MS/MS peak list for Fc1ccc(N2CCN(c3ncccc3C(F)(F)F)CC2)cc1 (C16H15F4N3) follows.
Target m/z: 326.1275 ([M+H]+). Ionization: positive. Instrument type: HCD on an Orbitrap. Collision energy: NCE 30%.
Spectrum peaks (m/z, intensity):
major [>30%] | 189.063 [C8H8F3N2+]
moderate [5-30%] | 138.071 [C8H9FN+] 169.057 [C8H7F2N2+] 326.127 [C16H16F4N3+]
minor [<5%] | 136.056 [C8H7FN+]
